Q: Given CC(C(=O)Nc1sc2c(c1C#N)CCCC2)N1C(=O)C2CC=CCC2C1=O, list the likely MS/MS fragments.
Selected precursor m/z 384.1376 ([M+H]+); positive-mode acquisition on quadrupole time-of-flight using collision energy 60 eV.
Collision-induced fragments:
+++ over 30%: 79.054 [C6H7+]; 70.029 [C3H4NO+]; 81.070 [C6H9+]; 107.050 [C7H7O+]; 77.039 [C6H5+]; 178.087 [C10H12NO2+]. ++ 5 to 30%: 107.086; 91.055 [C7H7+]. + up to 5%: 96.044 [C5H6NO+]; 72.044 [C3H6NO+]; 150.092 [C9H12NO+]; 180.048 [C9H10NOS+]; 105.070; 233.073 [C12H13N2OS+]; 124.039 [C6H6NO2+]; 122.096 [C8H12N+].
